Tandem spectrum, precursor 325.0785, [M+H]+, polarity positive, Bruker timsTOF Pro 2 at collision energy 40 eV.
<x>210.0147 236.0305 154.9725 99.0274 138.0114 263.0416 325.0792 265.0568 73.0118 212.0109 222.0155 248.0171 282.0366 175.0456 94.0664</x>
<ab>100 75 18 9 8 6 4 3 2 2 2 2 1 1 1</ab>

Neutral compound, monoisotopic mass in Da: 324.0699. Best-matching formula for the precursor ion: C15H18ClN2O2S+. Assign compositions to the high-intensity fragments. 263.0416 C13H12ClN2S+, 236.0305 C12H11ClNS+, 210.0147 C10H9ClNS+. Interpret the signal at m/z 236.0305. C12H11ClNS+. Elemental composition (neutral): C15H17ClN2O2S. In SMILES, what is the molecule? CC(NC(=O)COC)c1sc(-c2ccc(Cl)cc2)nc1C.
